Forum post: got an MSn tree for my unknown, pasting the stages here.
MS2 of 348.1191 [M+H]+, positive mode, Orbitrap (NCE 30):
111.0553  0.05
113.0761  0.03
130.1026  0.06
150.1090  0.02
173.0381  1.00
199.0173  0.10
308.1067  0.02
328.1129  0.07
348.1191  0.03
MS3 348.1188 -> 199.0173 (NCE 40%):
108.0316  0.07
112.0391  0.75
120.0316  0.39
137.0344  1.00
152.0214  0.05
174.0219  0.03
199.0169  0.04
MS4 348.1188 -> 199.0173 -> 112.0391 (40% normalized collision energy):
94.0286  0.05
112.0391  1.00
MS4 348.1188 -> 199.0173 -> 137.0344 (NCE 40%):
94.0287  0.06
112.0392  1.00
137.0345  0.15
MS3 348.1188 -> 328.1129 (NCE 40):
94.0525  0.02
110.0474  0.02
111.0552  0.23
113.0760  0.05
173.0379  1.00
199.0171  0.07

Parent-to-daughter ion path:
C14H20F2N3O3S+ -(C7H13F2N)-> C7H7N2O3S+ -(CH2OS)-> C6H5N2O2+
C14H20F2N3O3S+ -(FH)-> C14H19FN3O3S+
Give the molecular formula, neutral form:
C14H19F2N3O3S
Inferred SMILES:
CS(=O)(=O)c1ccnc(NC(=O)NCCC2CCC(F)(F)C2)c1
